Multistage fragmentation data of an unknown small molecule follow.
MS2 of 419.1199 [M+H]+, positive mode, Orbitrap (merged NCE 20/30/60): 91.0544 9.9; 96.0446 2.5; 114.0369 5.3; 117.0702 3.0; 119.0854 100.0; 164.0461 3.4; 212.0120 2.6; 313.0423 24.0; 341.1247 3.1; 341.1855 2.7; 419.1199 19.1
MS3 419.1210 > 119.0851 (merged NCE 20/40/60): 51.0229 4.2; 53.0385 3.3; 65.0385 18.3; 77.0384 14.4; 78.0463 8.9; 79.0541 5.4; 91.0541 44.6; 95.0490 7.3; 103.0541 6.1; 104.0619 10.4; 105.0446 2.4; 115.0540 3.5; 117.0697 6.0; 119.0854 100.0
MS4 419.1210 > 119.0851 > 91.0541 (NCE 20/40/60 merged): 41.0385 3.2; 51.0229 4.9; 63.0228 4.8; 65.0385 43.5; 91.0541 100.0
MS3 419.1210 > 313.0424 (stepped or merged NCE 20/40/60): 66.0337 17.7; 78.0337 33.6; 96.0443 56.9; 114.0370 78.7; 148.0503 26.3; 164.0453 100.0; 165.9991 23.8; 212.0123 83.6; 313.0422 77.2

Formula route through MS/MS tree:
C19H23N4O3S2+ -(C10H12N4O3S2)-> C9H11+ -(C2H4)-> C7H7+
C19H23N4O3S2+ -(C8H10)-> C11H13N4O3S2+
Give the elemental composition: C19H22N4O3S2. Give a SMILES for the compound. Cc1ccc(C)c(Cn2nc3ccc(S(=O)(=O)N4CCSCC4)cn3c2=O)c1.
